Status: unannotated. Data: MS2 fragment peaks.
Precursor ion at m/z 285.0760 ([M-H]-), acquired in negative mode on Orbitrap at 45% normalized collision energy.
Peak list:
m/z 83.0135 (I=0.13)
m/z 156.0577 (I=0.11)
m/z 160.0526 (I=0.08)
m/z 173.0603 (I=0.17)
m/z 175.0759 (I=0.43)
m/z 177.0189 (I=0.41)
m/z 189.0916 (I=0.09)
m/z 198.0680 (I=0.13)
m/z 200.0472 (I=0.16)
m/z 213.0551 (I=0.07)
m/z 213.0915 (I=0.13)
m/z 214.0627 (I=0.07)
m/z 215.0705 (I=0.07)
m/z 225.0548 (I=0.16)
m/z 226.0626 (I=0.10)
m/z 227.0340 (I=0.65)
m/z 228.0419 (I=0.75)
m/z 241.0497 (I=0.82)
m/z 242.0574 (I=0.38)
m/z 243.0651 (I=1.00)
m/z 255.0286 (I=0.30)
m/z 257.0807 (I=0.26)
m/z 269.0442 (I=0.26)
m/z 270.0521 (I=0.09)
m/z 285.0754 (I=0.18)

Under [M-H]-, neutral M equals 285.0760 + 1.0073 = 286.0833 Da.
For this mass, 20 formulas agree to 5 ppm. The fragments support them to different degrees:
C11H15ClN4O3 0.0 ppm, 97%
C10H15N4O4P +0.6 ppm, 97%
C14H16F2O2S -2.2 ppm, 100%
C16H14O5 -3.0 ppm, 100%
C7H16FN4O5P -3.3 ppm, 98%
Tied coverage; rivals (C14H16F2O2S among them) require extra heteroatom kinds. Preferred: C16H14O5, -3.0 ppm, RDBE 10.
How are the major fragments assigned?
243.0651 C14H11O4-, loss of C2H2O
241.0497 C14H9O4-, loss of C2H4O
228.0419 C13H8O4-, loss of C3H5O
227.0340 C13H7O4-, loss of C3H6O
177.0189 C9H5O4-, loss of C7H8O
NP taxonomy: Shikimates and Phenylpropanoids; Flavonoids
The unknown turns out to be (4R)-5,7-dihydroxy-4-(4-methoxyphenyl)-3,4-dihydro-2H-1-benzopyran-2-one; its formula is C16H14O5 and its SMILES is c1cc(C2CC(=O)Oc3cc(O)cc(O)c32)ccc1OC.
